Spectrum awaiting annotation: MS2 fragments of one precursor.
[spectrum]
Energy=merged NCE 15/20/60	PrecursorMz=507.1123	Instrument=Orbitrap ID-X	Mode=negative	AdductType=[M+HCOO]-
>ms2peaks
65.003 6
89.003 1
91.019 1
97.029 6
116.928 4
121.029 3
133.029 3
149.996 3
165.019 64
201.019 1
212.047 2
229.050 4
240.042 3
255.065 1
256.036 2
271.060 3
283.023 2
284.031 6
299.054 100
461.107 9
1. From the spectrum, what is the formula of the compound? C22H22O11
2. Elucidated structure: COc1cc(O)c2c(=O)c(-c3ccc(O)cc3OC3OC(CO)C(O)C(O)C3O)coc2c1
